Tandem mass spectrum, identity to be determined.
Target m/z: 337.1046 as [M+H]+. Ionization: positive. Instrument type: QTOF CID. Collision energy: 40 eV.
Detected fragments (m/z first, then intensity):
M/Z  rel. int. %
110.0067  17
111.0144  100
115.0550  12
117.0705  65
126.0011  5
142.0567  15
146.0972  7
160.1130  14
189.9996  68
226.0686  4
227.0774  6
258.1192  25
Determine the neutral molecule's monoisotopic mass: 336.0966. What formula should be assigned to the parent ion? C16H21N2O2S2+. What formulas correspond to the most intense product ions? 258.1192 C15H18N2S+; 189.9996 C6H8NO2S2+; 117.0705 C9H9+; 111.0144 C5H5NS+; 110.0067 C5H4NS+. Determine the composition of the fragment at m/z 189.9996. C6H8NO2S2+. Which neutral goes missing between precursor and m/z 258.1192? CH3O2S. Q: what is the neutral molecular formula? C16H20N2O2S2. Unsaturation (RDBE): 8. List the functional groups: tertiary amine; benzene ring; thiazole. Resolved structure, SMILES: CN(Cc1csc(CS(C)(=O)=O)n1)C1Cc2ccccc2C1.
